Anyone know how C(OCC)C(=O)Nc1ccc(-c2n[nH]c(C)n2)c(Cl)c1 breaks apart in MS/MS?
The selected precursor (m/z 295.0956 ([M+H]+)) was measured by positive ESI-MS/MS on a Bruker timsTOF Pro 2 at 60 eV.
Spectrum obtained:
MAJOR: 117.0453,144.0564,152.0143,153.0219,165.0223,181.0407,193.0409,221.0596
Collision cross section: 173.2
